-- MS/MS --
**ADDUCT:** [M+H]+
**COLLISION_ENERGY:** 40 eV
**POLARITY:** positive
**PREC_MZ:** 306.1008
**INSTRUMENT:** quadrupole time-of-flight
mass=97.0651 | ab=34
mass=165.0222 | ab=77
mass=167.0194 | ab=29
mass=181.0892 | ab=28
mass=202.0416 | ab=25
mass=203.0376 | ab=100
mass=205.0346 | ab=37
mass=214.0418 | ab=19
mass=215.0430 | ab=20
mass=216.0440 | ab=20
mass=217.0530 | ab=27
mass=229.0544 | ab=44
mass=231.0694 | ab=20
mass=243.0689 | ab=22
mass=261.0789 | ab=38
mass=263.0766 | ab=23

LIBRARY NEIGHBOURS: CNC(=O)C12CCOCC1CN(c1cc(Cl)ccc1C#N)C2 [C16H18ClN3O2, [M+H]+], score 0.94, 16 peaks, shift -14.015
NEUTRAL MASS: 305.0931
FORMULA: C15H16ClN3O2
SMILES: N#Cc1ccc(Cl)cc1N1CC2COCCC2(C(N)=O)C1
